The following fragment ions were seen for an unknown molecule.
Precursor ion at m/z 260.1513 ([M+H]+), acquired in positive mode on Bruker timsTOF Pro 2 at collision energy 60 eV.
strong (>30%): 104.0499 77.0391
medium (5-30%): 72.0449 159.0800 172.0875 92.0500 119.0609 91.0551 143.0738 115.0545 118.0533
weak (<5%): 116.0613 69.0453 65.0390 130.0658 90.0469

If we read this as [M+H]+, the neutral should be 260.1513 - 1.0073 = 259.1440 Da.
Exam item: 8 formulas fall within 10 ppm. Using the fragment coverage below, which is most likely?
C10H18FN5O2 -1.7 ppm, 44%
C13H17N5O +2.8 ppm, 99%
C11H22N3O2P -3.6 ppm, 44%
The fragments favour C13H17N5O (+2.8 ppm; RDBE 8).
What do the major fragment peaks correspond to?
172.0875 C10H10N3+, loss of C3H8N2O
77.0391 C6H5+, loss of C7H13N5O; phenyl
72.0449 C3H6NO+, loss of C10H12N4
69.0453 C3H5N2+, loss of C10H13N3O
Substructure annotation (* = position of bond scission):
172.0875 *CCc1nc(-c2ccccc2)n[nH]1
77.0391 *c1ccccc1
72.0449 *C(=O)N(C)C
Identity: 3,3-dimethyl-1-[2-(3-phenyl-1H-1,2,4-triazol-5-yl)ethyl]urea, C13H17N5O, structure CN(C)C(=O)NCCc1nc(-c2ccccc2)n[nH]1.
